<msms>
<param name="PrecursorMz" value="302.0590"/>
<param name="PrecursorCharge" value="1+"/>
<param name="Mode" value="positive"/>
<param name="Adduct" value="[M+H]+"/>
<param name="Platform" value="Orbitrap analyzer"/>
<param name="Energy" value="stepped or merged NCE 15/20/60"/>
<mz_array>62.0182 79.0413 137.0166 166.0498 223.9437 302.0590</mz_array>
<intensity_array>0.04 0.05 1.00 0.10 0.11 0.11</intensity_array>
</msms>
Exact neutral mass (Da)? 301.0521. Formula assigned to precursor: C14H12N3O3S+. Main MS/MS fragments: 166.0498 C8H8NO3+; 137.0166 C6H5N2S+; 79.0413 C5H5N+. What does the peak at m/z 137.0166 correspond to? C6H5N2S+. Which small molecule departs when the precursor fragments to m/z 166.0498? C6H4N2S. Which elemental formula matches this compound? C14H11N3O3S. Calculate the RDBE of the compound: 11. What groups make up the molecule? amide, aniline nitrogen, benzene ring, pyridine. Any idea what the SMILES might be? O=C(NC(=S)Nc1cccnc1)c1ccc2c(c1)OCO2.
